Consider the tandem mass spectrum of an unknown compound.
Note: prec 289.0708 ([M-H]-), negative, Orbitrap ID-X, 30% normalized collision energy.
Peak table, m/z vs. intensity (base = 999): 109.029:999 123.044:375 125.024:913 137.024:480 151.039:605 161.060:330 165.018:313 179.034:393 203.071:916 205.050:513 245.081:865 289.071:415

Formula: C15H14O6
Np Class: Shikimates and Phenylpropanoids / Flavonoids
Smiles: Oc1cc(O)c2c(c1)OC(c1ccc(O)c(O)c1)C(O)C2
